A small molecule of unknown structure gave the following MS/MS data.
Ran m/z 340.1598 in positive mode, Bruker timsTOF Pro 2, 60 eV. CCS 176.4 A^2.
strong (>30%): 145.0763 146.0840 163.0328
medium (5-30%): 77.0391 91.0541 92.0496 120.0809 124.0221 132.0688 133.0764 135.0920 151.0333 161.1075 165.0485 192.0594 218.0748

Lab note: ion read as [M+H]+, so M = 340.1598 - 1.0073 = 339.1525 Da.
Note: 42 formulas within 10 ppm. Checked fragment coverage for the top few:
C15H22FN5OS -1.1 ppm, 100%
C18H21N5S +2.2 ppm, 100%
C17H26ClN3S -3.2 ppm, 100%
C17H23ClFN3O +3.4 ppm, 95%
C15H25N5S2 -7.7 ppm, 100%
Tie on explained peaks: C18H21N5S vs C15H25N5S2. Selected C18H21N5S at +2.2 ppm, RDBE 11.
Peak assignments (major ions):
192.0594 C9H10N3S+, loss of C9H12N2
163.0328 C8H7N2S+, loss of C10H15N3
161.1075 C10H13N2+, loss of C8H9N3S
146.0840 C9H10N2+, loss of C9H12N3S
145.0763 C9H9N2+, loss of C9H13N3S
135.0920 C8H11N2+, loss of C10H11N3S
132.0688 C8H8N2+, loss of C10H14N3S
Taken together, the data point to Cc1nccc(C2CCCN(c3nc(C)nc4scc(C)c34)C2)n1 (C18H21N5S).
